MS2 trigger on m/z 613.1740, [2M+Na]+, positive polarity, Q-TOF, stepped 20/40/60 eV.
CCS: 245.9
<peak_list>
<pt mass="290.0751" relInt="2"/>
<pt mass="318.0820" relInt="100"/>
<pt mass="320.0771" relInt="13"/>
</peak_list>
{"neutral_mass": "295.0925", "formula": "C12H17N5S2"}
